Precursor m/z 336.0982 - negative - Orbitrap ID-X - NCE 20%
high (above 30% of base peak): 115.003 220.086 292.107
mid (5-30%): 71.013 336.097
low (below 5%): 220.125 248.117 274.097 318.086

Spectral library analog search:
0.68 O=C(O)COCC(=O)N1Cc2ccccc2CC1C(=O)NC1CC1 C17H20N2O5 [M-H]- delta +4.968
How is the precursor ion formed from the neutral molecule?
[M-H]-
Candidate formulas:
C11H12FN9O3 (+2.3 ppm), C18H15N3O4 (-2.3 ppm), C18H21ClFNS (-3.7 ppm), C8H16ClF4N7O (+4.1 ppm); 35 CHNOPSFCl formulas within 5 ppm
From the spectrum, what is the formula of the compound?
C18H15N3O4
What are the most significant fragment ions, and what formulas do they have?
292.107 C17H14N3O2-; 248.117 C16H14N3-; 220.086 C14H10N3-; 115.003 C4H3O4-; 71.013 C3H3O2-
Elucidated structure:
O=C(O)CC(Nc1nc(-c2ccccc2)nc2ccccc12)C(=O)O
